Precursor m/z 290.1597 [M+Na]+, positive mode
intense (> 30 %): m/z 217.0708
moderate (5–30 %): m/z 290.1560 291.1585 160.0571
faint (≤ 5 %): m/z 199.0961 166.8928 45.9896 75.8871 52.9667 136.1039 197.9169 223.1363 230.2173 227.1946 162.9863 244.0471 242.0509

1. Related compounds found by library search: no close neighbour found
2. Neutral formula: C12H21N5O2
3. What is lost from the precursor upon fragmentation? C4H11N (diethylamine) to 217.0708
4. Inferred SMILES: CCN(CC)C(=O)Nc1c(OC)ncnc1N(C)C
5. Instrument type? Bruker timsTOF Pro 2
6. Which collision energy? stepped 20/40/60 eV
